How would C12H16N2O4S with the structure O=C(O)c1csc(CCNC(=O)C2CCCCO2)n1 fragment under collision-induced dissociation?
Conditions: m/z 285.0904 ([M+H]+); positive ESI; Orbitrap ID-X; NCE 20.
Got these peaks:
85.064  17 = C5H9O+
130.086  13 = C6H12NO2+
156.011  100 = C6H6NO2S+
173.038  12 = C6H9N2O2S+
183.022  7 = C7H7N2O2S+
267.080  4 = C12H15N2O3S+
285.090  22 = C12H17N2O4S+
